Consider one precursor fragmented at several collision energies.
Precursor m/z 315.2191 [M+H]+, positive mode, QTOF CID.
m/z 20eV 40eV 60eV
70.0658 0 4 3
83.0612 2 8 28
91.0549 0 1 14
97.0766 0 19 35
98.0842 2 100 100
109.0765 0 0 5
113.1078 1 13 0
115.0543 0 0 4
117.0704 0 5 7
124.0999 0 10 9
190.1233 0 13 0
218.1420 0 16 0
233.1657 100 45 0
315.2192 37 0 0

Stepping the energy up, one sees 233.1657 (C14H21N2O+) lose its lead to 98.0842 (C5H10N2+).
Question: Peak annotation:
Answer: 233.1657 C14H21N2O+, 218.1420 C13H18N2O+, 190.1233 C12H16NO+, 124.0999 C7H12N2+, 113.1078 C6H13N2+, 98.0842 C5H10N2+, 97.0766 C5H9N2+, 91.0549 C7H7+
Question: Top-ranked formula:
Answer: C18H26N4O
Question: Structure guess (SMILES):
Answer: CN1CCN(CC(O)Cc2ccccc2)CC1c1nccn1C
